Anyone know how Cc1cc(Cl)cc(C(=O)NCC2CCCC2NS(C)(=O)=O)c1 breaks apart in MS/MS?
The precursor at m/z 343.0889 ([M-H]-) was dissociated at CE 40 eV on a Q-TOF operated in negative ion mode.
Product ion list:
mz,intensity
265.112,100
93.996,26
139.088,21
168.022,15
125.016,13
343.088,7
109.076,7
78.972,6
111.092,6
CCS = 178.3
